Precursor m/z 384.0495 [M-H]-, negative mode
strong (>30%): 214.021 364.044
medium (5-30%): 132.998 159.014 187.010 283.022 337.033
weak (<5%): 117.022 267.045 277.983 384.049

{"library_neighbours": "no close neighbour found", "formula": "C15H16FN3O4S2", "fragments": "364.044 C15H14N3O4S2-; 337.033 C14H13N2O4S2-; 283.022 C11H11N2O3S2-; 267.045 C11H11N2O4S-", "smiles": "s1cnc(CC(=O)Nc2cc(S(=O)(=O)N3CCOCC3)ccc2F)c1", "instrument": "Bruker timsTOF Pro 2", "collision_energy": "stepped 20/40/60 eV", "ccs": "186.7"}
